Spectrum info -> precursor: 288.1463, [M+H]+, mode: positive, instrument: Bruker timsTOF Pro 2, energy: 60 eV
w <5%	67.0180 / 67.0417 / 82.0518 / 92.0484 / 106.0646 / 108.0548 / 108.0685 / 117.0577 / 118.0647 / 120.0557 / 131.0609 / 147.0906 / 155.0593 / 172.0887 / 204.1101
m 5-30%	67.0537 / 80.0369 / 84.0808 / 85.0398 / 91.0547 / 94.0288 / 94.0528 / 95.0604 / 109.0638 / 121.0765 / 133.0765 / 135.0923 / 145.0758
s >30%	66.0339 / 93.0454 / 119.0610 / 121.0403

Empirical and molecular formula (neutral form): C14H17N5O2
Best-matching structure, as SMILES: c1ncnc(C)c1C(=O)NC1CCCC1Oc1cn[nH]c1
Give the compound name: 4-methyl-N-[(1S,2R)-2-(1H-pyrazol-4-yloxy)cyclopentyl]pyrimidine-5-carboxamide
